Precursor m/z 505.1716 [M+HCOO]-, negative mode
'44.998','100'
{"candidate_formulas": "C24H28O9 (+0.1 ppm), C16H31F6N2O2PS (-3.1 ppm), C17H31ClF6N2OS (-3.4 ppm), C17H25FN6O8 (+3.5 ppm), C26H28N4S2 (-4.7 ppm); 130 CHNOPSFCl formulas within 5 ppm", "formula": "C24H28O9", "np_class": "Terpenoids / Diterpenoids / Colensane and Clerodane diterpenoids", "smiles": "CC(=O)OCC12C(=O)CC(C)C3(CC(c4ccoc4)OC3=O)C1CCC(OC(C)=O)C21CO1", "name": "Teucryeminone", "instrument": "Orbitrap ID-X", "collision_energy": "15% (normalized)"}
